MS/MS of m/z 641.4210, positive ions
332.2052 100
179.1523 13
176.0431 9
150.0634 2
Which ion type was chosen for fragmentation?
[2M+Na]+
What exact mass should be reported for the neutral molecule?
309.2165
Formula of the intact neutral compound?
C15H27N5O2
What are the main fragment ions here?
332.2052 C15H27N5NaO2+, 179.1523 C9H20N2Na+, 176.0431 C6H7N3NaO2+
What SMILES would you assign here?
C(NC(=O)Nc1cc(OC)n(C)n1)C1CCN(C(C)(C)C)C1
MS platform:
Bruker timsTOF Pro 2
Which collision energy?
20/40/60 eV combined
CCS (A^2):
273.1
